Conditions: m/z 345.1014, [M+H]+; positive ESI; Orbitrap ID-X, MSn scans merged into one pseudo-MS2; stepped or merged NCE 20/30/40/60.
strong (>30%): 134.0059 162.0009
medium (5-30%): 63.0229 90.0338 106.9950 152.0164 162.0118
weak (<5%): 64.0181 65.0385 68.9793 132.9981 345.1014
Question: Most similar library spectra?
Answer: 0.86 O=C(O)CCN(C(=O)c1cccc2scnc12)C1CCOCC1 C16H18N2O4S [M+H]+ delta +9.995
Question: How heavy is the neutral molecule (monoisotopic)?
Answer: 344.0943
Question: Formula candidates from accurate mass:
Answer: C14H18F2N4S2 (+0.1 ppm), C16H16N4O3S (-0.5 ppm), C10H17N8O2PS (+2.5 ppm); 45 CHNOPSFCl formulas within 5 ppm
Question: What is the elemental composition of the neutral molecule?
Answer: C16H16N4O3S
Question: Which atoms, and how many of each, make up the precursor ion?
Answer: C16H17N4O3S+
Question: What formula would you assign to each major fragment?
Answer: 162.0009 C8H4NOS+, 134.0059 C7H4NS+, 90.0338 C6H4N+, 63.0229 C5H3+
Question: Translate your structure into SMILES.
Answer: CN1C(=O)NC2(CCN(C(=O)c3ccc4ncsc4c3)CC2)C1=O
